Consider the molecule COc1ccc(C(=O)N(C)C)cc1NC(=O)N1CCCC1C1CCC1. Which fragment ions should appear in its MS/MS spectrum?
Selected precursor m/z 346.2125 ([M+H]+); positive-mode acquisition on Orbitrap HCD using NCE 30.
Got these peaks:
176.0342 ... 100%
301.1548 ... 93%
67.0540 ... 64%
126.1275 ... 64%
109.1010 ... 64%
152.1068 ... 62%
195.1127 ... 55%
130.0652 ... 52%
